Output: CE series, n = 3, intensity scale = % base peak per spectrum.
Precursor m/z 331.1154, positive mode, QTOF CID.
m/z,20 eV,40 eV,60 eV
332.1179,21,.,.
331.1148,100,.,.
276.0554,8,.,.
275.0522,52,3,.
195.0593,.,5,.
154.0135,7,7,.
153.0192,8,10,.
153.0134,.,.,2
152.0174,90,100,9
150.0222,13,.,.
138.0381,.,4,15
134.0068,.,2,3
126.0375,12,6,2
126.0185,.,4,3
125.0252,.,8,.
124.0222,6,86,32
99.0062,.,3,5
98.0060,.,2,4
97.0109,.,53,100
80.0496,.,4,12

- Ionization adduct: [M+H]+
- Assigned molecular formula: C14H22N2O3S2
- SMILES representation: O=S(C)(=O)CCN(C(=O)c1scnc1C1CC1)C(C)(C)C
- Putative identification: N-tert-butyl-4-cyclopropyl-N-(2-methanesulfonylethyl)-1,3-thiazole-5-carboxamide
